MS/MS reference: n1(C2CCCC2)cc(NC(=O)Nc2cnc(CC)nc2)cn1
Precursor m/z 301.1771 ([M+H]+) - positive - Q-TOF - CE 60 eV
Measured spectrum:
mass = [69.0456,80.0375,80.0501,81.0451,82.0532,95.0611,97.0769,107.0481,107.0609,109.0640,122.0717,123.0557,124.0874,134.0364,135.0431,150.0667];
intensity = [4,21,8,5,17,34,14,9,13,30,18,8,22,4,86,100];
annotation = ["C3H5N2+","C4H4N2+","","C4H5N2+","C4H6N2+","C5H7N2+","","","C6H7N2+","","C6H8N3+","","C6H10N3+","C6H4N3O+","","C7H8N3O+"]
CCS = 182.8
